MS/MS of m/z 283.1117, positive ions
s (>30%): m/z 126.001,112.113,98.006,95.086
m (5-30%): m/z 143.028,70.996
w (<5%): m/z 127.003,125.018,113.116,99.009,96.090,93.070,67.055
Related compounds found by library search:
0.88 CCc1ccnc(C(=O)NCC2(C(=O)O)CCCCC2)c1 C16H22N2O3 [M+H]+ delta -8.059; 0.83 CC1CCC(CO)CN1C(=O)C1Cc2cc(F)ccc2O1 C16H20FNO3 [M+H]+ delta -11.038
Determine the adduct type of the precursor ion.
[M+H]+
Best-fit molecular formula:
C13H18N2O3S
Deduce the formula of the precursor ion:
C13H19N2O3S+
Exercise: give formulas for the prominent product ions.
143.028 C5H7N2OS+, 126.001 C5H4NOS+, 112.113 C7H14N+, 98.006 C4H4NS+, 95.086 C7H11+
What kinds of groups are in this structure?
carboxylic acid; amide; thiazole
Any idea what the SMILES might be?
c1(CC(=O)NC(C(=O)O)C2CCCCC2)cscn1
MS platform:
Bruker timsTOF Pro 2
Collision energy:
40 eV
CCS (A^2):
170.1
